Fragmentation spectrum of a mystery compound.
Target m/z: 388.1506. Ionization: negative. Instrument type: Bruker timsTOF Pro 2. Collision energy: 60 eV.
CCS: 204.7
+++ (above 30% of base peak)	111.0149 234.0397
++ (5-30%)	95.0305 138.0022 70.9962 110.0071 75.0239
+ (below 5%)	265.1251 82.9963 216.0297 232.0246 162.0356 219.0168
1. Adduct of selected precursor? [M-H]-
2. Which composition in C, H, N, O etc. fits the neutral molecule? C20H24FN3O2S
3. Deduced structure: Cc1cc(NC(=O)c2cccc(F)c2)sc1C(=O)NCCC1CCCNC1
